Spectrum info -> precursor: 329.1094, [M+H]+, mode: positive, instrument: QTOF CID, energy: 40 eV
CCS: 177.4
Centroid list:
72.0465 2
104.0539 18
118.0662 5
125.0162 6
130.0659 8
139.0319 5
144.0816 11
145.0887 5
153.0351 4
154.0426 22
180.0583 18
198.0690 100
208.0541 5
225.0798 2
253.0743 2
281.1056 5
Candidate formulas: C12H24O6S2 (+2.1 ppm), C19H18FO2P (-2.2 ppm), C15H21ClN2O2S (+2.7 ppm); 73 CHNOPSFCl formulas within 10 ppm. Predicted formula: C15H21ClN2O2S. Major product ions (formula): 198.0690 C10H13ClNO+, 180.0583 C10H11ClN+, 154.0426 C8H9ClN+, 145.0887 C10H11N+, 144.0816 C10H10N+, 130.0659 C9H8N+, 125.0162 C5H5N2S+, 104.0539 C4H10NS+. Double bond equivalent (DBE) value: 6. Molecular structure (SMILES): NC(CCSC)C(=O)N1CCOC(c2ccccc2Cl)C1.
